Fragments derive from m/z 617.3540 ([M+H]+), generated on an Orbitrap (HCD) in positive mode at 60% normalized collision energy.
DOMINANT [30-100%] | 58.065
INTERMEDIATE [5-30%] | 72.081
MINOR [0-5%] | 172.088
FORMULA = C32H48N4O8
SMILES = COC1C=CC=C(C)C(=O)NC2=CC(=O)C(NCCN(C)C)=C(CC(C)CC(OC)C(O)C(C)C=C(C)C1OC(N)=O)C2=O
NAME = alvespimycin
